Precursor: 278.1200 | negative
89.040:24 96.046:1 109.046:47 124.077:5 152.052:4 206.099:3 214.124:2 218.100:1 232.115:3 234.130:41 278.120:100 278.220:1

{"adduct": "[M-H]-", "neutral_mass": "279.1271", "formula": "C15H18FNO3", "precursor_ion": "C15H17FNO3-", "fragments": "234.130 C14H17FNO-, 109.046 C7H6F-, 89.040 C7H5-", "neutral_losses": "CO2 (carbon dioxide) to 234.130", "smiles": "Cc1c(F)cccc1C(=O)N1CCC(CC(=O)O)CC1", "instrument": "Bruker timsTOF Pro 2", "collision_energy": "20/40/60 eV combined", "ccs": "174.4"}
